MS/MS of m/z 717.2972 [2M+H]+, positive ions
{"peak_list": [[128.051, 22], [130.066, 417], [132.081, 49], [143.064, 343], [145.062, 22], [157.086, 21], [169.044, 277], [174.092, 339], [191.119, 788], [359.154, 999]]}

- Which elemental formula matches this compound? C18H22N4O2S
- Present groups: alcohol; urea; benzene ring; indole; thiazole
- Resolved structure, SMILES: N(C(=O)Nc1ncc(CCC)s1)C(CO)Cc1c[nH]c2ccccc12
- Instrument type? Bruker timsTOF Pro 2
- Which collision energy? stepped 20/40/60 eV
- Collision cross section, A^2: 263.1
